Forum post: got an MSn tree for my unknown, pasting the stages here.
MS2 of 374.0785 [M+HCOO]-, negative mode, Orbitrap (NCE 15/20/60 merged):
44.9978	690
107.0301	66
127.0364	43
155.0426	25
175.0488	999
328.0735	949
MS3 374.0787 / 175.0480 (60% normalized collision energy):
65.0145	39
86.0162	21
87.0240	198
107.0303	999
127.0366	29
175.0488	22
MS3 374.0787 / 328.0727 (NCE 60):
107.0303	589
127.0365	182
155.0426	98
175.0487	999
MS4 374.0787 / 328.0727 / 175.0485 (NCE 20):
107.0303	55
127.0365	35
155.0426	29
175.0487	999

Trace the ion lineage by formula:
C15H15F3N3O3S-, minus C8H9NO3S gives C7H6F3N2-
C15H15F3N3O3S-, minus CH2O2 gives C14H13F3N3OS-, minus C7H7NOS gives C7H6F3N2-
- Give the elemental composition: C14H14F3N3OS
- 2D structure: O=C(NCCn1nc(C(F)(F)F)cc1C1CC1)c1ccsc1
